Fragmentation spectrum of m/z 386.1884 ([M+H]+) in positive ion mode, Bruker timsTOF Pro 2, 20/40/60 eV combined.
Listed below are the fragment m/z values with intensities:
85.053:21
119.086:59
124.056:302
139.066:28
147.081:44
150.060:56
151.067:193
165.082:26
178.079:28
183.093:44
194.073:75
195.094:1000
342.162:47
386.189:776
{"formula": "C21H24FN3O3", "smiles": "Cc1cc2c(cc1C)OC(C(=O)NCc1cnc(N3CCOCC3)c(F)c1)C2"}
